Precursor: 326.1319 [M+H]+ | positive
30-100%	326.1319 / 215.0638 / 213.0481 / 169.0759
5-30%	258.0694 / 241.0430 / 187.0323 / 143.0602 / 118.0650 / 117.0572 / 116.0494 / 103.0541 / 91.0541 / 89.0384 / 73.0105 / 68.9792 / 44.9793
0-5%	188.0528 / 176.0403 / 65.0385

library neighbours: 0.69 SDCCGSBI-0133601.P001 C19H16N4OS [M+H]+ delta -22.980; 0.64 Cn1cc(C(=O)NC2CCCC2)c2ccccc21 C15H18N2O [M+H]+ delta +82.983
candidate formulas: C17H21ClFNO2 (+0.4 ppm), C18H19N3OS (-0.8 ppm), C10H23N5O3S2 (+1.2 ppm); 22 CHNOPSFCl formulas within 5 ppm
formula: C18H19N3OS
fragments: 258.0694 C13H12N3OS+; 241.0430 C13H9N2OS+; 215.0638 C12H11N2S+; 213.0481 C12H9N2S+; 65.0385 C5H5+
groups: amide; benzene ring; imidazole; thiazole
smiles: Cc1c(C(=O)NC2CCCC2)sc2nc(-c3ccccc3)cn12
instrument: Orbitrap ID-X, MSn scans merged into one pseudo-MS2
collision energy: NCE 20/40/60 merged
